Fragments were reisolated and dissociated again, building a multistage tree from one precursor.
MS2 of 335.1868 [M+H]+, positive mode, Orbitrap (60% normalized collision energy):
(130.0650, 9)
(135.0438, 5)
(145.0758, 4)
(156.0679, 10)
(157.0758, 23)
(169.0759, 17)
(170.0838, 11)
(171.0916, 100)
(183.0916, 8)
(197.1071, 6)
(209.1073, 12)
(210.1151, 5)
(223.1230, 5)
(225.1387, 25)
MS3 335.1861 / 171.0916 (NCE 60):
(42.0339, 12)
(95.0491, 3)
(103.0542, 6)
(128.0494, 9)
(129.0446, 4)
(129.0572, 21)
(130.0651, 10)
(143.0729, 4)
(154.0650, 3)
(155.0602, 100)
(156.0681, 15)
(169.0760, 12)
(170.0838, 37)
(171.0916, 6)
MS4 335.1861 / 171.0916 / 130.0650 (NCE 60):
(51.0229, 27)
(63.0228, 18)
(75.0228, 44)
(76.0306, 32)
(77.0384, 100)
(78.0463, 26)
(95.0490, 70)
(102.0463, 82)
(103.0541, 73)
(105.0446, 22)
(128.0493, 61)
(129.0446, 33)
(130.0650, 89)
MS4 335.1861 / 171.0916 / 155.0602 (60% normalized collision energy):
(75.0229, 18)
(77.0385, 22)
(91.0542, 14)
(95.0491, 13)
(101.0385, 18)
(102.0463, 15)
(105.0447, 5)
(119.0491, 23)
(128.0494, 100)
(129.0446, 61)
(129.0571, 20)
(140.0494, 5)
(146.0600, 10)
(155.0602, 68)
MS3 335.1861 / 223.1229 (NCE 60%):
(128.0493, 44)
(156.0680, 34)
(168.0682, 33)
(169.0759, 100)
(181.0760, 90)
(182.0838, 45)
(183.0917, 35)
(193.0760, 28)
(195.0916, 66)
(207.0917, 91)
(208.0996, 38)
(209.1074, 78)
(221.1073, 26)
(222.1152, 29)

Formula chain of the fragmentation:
C20H23N4O+, minus C9H12N2O gives C11H11N2+, minus C2H3N gives C9H8N+
C20H23N4O+, minus C9H12N2O gives C11H11N2+, minus CH4 gives C10H7N2+
C20H23N4O+, minus C5H8N2O gives C15H15N2+
1. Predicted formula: C20H22N4O
2. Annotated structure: Cc1cnc(OCC2CCCN(c3ccnc4ccccc34)C2)nc1
